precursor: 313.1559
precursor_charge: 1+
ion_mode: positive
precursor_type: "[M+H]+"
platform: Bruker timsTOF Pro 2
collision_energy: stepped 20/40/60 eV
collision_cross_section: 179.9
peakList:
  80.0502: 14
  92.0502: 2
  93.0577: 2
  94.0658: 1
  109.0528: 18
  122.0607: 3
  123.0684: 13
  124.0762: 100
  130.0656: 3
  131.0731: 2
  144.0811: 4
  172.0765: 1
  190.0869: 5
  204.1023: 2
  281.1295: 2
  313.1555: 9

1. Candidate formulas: C18H20N2O3 (+3.9 ppm), C13H21ClN6O (+6.7 ppm), C11H17FN8O2 (+8.9 ppm), C23H20O (-8.9 ppm), C8H24N8OS2 (-9.1 ppm); 37 CHNOPSFCl formulas within 10 ppm
2. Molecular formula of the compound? C18H20N2O3
3. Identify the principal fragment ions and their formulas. 124.0762 C7H10NO+, 109.0528 C6H7NO+, 80.0502 C5H6N+
4. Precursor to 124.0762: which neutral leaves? C11H11NO2
5. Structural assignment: COC(=O)c1cccc2c1CCCN2Cc1cncc(OC)c1
